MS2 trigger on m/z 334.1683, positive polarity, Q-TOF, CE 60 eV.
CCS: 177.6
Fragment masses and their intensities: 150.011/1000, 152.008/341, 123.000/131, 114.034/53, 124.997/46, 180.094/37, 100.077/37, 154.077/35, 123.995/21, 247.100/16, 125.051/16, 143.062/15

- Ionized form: [M+H]+
- Mass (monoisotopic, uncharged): 333.1608
- Can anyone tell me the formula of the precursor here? C18H25ClN3O+
- Major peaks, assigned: 150.011 C8H5ClN+, 123.000 C7H4Cl+, 114.034 C8H4N+
- Annotation, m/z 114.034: C8H4N+
- Neutral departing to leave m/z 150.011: C10H20N2O
- Which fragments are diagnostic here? 100.077 = methylene-morpholinium
- Formula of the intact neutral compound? C18H24ClN3O
- Anyone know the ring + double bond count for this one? 8
- What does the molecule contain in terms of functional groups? tertiary amine; nitrile; benzene ring; piperidine; morpholine; aryl chloride
- 2D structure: N#Cc1cc(Cl)ccc1CN1CCC(CN2CCOCC2)CC1
- What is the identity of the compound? 5-chloro-2-({4-[(morpholin-4-yl)methyl]piperidin-1-yl}methyl)benzonitrile
